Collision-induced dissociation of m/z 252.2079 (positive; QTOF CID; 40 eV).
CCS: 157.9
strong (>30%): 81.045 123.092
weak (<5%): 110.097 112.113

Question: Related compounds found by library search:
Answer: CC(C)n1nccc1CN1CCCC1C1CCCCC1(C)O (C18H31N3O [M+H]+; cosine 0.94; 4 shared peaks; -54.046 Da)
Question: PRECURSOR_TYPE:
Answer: [M+H]+
Question: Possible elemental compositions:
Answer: C11H26FN3O2 (-1.1 ppm), C14H25N3O (+3.4 ppm), C7H22FN9 (+9.6 ppm)
Question: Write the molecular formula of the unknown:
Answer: C14H25N3O
Question: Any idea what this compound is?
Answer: 2-(1-{[1-(propan-2-yl)-1H-pyrazol-3-yl]methyl}pyrrolidin-2-yl)propan-2-ol
Question: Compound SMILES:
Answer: CC(C)n1ccc(CN2CCCC2C(C)(C)O)n1
